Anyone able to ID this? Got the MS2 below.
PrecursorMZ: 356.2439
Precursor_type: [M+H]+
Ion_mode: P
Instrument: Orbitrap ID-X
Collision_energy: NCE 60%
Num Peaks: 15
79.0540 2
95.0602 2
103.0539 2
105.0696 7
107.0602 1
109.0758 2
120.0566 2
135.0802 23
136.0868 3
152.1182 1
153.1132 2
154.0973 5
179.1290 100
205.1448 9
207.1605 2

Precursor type [M+H]+; M(neutral) = 356.2439 - 1.0073 = 355.2366 Da.
10 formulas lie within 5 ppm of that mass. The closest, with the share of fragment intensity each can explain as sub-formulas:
C20H37NS2 -0.3 ppm, 5%
C20H29N5O -1.7 ppm, 100%
C19H33NO5 +2.1 ppm, 20%
C17H30FN5O2 -4.9 ppm, 100%
Parsimony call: C20H29N5O (-1.7 ppm, RDBE 9) beats C17H30FN5O2, which covers the fragments equally but needs more heteroatom kinds.
Which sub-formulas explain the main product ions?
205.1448 C11H17N4+, loss of C9H13NO
179.1290 C9H15N4+, loss of C11H15NO
136.0868 C7H10N3+, loss of C13H20N2O
135.0802 C9H11O+, loss of C11H19N5
105.0696 C8H9+, loss of C12H21N5O
Fragmentation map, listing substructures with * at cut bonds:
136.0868 *c1nc(C)cc(N(C)C)n1
135.0802 *CCc1ccc(OC)cc1
105.0696 *CCc1ccc(*)cc1
Confirmed: COc1ccc(CCN2CCN(c3nc(C)cc(N(C)C)n3)CC2)cc1 (C20H29N5O).
